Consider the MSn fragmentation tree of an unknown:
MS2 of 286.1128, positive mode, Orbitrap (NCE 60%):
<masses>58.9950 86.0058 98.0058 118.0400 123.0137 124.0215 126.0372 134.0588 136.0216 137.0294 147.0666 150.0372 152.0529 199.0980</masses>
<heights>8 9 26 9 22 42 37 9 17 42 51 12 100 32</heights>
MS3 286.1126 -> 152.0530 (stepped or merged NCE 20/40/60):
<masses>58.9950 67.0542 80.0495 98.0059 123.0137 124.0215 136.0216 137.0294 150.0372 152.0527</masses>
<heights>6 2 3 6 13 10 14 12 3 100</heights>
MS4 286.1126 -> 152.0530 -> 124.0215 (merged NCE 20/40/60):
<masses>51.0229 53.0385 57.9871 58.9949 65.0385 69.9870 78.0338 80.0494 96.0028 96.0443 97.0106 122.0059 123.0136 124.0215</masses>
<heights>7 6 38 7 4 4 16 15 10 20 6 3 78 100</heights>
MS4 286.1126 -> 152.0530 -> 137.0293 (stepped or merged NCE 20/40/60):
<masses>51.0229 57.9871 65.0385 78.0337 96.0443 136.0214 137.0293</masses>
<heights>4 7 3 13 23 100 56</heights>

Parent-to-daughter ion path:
C14H16N5S+ -(C6H6N4)-> C8H10NS+ -(C2H4)-> C6H6NS+
C14H16N5S+ -(C6H6N4)-> C8H10NS+ -(CH3)-> C7H7NS+
Precursor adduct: [M+H]+. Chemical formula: C14H15N5S. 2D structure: c1csc(C2CCN(c3ncnc4[nH]ccc34)CC2)n1.
